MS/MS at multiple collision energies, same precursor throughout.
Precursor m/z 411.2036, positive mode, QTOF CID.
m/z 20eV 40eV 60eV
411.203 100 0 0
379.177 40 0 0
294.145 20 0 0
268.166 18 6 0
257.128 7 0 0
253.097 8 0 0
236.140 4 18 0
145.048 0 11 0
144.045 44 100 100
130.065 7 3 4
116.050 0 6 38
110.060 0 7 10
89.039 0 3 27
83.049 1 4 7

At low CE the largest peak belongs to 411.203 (C22H27N4O4+); by high CE, 144.045 (C9H6NO+) is largest.
Q: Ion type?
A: [M+H]+
Q: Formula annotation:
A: C22H26N4O4
Q: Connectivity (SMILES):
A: COC1(c2nc(C3CCOCC3)no2)CCN(C(=O)c2cc3ccccc3[nH]2)CC1
